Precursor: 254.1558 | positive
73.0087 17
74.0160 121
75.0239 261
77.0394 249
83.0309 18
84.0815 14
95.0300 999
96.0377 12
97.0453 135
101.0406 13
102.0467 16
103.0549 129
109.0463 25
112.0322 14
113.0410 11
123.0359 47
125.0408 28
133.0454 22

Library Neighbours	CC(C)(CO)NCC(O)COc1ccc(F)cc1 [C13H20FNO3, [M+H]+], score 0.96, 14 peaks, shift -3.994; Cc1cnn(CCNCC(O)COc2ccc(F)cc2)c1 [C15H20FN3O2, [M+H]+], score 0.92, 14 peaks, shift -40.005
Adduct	[M+H]+
Candidate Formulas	C7H20FN7S (+0.1 ppm), C14H20FNO2 (+2.8 ppm), C14H23NOS (-6.0 ppm), C9H21ClFN5 (+6.2 ppm); 8 CHNOPSFCl formulas within 10 ppm
Formula	C14H20FNO2
Fragments	97.0453 C6H6F+, 95.0300 C6H4F+
Smiles	OC(CNC1CCCC1)COc1ccc(F)cc1
Instrument	Bruker timsTOF Pro 2
Collision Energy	60 eV
Ccs	160.9
